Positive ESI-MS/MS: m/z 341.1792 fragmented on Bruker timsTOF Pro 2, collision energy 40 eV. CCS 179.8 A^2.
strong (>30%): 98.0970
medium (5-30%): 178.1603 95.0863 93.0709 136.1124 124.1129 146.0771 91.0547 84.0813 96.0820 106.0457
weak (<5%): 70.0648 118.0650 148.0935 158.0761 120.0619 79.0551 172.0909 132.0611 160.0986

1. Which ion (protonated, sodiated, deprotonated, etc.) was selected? [M+H]+
2. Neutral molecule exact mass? 340.1711
3. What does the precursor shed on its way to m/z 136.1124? C7H9F2N3O2
4. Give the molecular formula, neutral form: C16H22F2N4O2
5. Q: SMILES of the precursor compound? O=C(O)c1nnn(C2CCN(CC3CC=CCC3)CC2)c1C(F)F
